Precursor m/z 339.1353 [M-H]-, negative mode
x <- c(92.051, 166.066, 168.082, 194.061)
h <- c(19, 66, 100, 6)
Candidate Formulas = C19H26ClFS (-0.6 ppm), C19H20N2O4 (+0.8 ppm), C14H23F3N2O2S (-1.9 ppm), C15H26ClFO5 (-7.9 ppm); 64 CHNOPSFCl formulas within 10 ppm
Formula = C19H20N2O4
Fragments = 194.061 C13H8NO-, 168.082 C12H10N-, 166.066 C12H8N-, 92.051 C6H6N-
Groups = carboxylic acid; amide; aniline nitrogen; benzene ring; morpholine
Smiles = O=C(O)CC1CN(C(=O)c2ccccc2Nc2ccccc2)CCO1
Instrument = Bruker timsTOF Pro 2
Collision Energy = 60 eV
Ccs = 180.0
